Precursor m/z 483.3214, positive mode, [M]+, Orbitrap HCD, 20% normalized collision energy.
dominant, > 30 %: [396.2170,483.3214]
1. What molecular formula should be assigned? C29H43N2O4+
2. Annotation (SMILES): CCCCCCCCOc1ccccc1C(=O)Nc1ccc(C(=O)OCC[N+](C)(CC)CC)cc1
3. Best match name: Otilonium
